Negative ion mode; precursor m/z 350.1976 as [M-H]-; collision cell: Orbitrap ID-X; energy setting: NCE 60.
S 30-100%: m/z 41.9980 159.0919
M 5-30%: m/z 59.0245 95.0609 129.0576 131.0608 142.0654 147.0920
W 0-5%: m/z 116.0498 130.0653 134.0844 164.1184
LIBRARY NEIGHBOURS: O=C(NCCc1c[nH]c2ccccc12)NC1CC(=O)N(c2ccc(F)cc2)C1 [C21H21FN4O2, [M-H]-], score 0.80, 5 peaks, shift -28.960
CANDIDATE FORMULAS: C17H31F2NO2S (+1.5 ppm), C20H25N5O (-2.9 ppm), C14H30ClN5O3 (+3.3 ppm), C12H27ClFN9 (-3.8 ppm), C20H30FNOS (+4.7 ppm); 13 CHNOPSFCl formulas within 5 ppm
FORMULA: C20H25N5O
FRAGMENTS: 159.0919 C10H11N2-, 59.0245 CH3N2O-, 41.9980 CNO-
GROUPS: urea, benzene ring, indole, pyrrolidine, pyrazole
SMILES: Cc1n[nH]c(C)c1C1CCCN1C(=O)NCCc1c[nH]c2ccccc12
